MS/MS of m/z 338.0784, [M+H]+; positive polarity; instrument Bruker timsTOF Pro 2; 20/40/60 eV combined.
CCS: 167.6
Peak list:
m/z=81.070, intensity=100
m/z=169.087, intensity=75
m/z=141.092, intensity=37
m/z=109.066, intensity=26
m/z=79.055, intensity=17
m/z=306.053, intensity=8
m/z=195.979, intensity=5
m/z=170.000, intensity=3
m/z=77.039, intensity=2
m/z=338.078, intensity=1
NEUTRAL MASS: 337.0708
NEUTRAL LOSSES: CH4O (methanol) to 306.053
FORMULA: C12H14F3N3O3S
SMILES: COC(=O)C1CCCC(C(=O)Nc2nnc(C(F)(F)F)s2)C1
NAME: methyl 3-{[5-(trifluoromethyl)-1,3,4-thiadiazol-2-yl]carbamoyl}cyclohexane-1-carboxylate
